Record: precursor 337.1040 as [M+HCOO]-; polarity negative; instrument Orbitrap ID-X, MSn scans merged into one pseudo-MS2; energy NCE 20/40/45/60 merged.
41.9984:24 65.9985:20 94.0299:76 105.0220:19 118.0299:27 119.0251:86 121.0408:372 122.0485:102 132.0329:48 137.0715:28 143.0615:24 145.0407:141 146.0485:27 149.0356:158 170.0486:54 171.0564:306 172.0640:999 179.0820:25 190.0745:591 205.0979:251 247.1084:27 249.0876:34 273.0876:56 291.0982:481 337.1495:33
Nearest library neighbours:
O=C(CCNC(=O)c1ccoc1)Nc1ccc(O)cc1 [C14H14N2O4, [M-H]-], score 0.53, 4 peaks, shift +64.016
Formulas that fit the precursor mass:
C14H16N2O5 (-0.4 ppm), C20H14F2 (-1.9 ppm), C9H17ClN6O3 (+2.5 ppm), C11H17FN2O6 (-4.3 ppm); 18 CHNOPSFCl formulas within 5 ppm
Empirical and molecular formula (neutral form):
C14H16N2O5
Fragment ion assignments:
291.0982 C14H15N2O5-, 205.0979 C11H13N2O2-, 190.0745 C10H10N2O2-, 172.0640 C10H8N2O-, 171.0564 C10H7N2O-
What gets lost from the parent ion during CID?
CH2O2 (formic acid from the adduct) to 291.0982
Candidate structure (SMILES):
COc1ccc(NC(C)=O)c(NC(=O)C2CC2C(=O)O)c1
